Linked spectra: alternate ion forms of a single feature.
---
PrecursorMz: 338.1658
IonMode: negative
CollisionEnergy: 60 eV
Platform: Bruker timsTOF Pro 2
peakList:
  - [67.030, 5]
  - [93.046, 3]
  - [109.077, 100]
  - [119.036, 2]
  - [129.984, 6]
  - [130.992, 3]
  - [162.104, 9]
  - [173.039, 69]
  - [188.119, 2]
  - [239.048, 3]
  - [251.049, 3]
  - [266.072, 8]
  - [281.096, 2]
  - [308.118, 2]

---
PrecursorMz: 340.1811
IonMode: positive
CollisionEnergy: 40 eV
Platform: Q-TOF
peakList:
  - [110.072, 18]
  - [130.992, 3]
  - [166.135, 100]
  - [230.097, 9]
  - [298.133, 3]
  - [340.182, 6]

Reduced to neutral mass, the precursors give 339.1731 from 338.1658 as [M-H]-; 339.1738 from 340.1811 as [M+H]+.
{"formula": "C15H25N5O2S", "fragments": "from the [M-H]- precursor, 266.072 C10H12N5O2S-, 173.039 C6H9N2O2S-, 130.992 C3H3N2O2S-, 109.077 C6H9N2-, 67.030 C3H3N2-", "smiles": "CC(C)n1cc(S(=O)(=O)Nc2cc(CC(C)(C)C)nn2C)cn1"}
